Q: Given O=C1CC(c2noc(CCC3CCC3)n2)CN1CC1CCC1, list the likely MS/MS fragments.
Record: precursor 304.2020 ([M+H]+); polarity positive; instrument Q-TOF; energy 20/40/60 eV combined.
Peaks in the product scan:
major [above 30% of base peak]: [304.2031 [C17H26N3O2+] 126.0667 [C5H8N3O+] 194.1291 [C10H16N3O+]]
moderate [5-30%]: [262.1919 [C15H24N3O+] 236.1397 [C12H18N3O2+] 98.0718]
minor [below 5%]: [152.1096 [C9H14NO+] 81.0453 [C4H5N2+] 138.0669 [C6H8N3O+] 109.0401 [C5H5N2O+] 176.1187 [C10H14N3+] 99.0559 [C4H7N2O+] 111.0810 [C7H11O+]]
